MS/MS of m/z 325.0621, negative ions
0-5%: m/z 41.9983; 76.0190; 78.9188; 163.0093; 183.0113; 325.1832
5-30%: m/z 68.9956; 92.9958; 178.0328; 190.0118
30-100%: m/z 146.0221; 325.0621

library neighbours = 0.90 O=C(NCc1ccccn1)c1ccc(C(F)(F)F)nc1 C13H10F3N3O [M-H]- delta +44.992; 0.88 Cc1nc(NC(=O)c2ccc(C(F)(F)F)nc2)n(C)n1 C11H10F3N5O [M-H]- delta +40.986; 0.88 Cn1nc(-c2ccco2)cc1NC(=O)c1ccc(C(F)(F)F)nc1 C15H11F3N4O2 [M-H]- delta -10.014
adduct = [M-H]-
formula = C15H13F3N2OS
diagnostic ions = 41.9983 = cyanate
smiles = O=C(NCC1(c2ccsc2)CC1)c1ccc(C(F)(F)F)nc1
instrument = Orbitrap ID-X, MSn scans merged into one pseudo-MS2
collision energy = merged NCE 20/40/45/60
